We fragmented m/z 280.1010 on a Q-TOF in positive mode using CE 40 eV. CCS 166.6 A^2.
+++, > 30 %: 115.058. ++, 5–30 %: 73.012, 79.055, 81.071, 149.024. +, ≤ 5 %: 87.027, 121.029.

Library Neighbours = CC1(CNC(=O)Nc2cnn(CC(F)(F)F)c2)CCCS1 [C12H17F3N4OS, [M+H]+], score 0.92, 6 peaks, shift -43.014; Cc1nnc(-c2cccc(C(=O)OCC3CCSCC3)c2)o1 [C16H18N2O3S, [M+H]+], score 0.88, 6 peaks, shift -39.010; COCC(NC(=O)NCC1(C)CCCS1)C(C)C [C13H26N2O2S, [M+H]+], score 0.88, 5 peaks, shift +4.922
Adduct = [M+H]+
Neutral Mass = 279.0929
Candidate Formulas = C8H16F3NO6 (+2.7 ppm), C14H17NO3S (+2.9 ppm), C10H17NO8 (-6.1 ppm), C13H20Cl2FN (-7.0 ppm), C8H17ClF3N3O2 (-8.7 ppm); 24 CHNOPSFCl formulas within 10 ppm
Formula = C14H17NO3S
Precursor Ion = C14H18NO3S+
Rdbe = 7
Smiles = C1CCC(C)(CNC(=O)c2cccc(C(=O)O)c2)S1
Name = 3-{[(2-methylthiolan-2-yl)methyl]carbamoyl}benzoic acid
